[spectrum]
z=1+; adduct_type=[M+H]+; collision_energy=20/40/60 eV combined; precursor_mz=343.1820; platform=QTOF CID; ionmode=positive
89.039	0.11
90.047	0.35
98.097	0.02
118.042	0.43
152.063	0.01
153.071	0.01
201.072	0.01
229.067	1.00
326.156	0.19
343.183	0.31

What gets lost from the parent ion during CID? H3N (ammonia) to 326.156
Anyone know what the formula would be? C20H23FN2O2
List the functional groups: amide, primary amine, benzene ring, piperidine, aryl fluoride
Give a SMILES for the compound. CC1CC(N)CCN1C(=O)c1cccc(COc2cccc(F)c2)c1
